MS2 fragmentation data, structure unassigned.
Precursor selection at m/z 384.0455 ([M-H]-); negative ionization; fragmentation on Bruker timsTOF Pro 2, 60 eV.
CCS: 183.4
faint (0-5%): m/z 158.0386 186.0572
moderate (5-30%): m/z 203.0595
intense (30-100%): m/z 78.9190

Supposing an [M-H]- ion, M works out to 384.0455 + 1.0073 = 385.0528 Da.
Allowing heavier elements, C16H20BrNO5 fits at +0.8 ppm (RDBE 7).
With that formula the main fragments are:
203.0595 C11H9NO3-, loss of C5H10BrO2
78.9190 Br-, loss of C16H19NO5; bromide
ID: CCCOc1c(Br)cc(C(=O)N2CCCC2C(=O)O)cc1OC  FORMULA: C16H20BrNO5
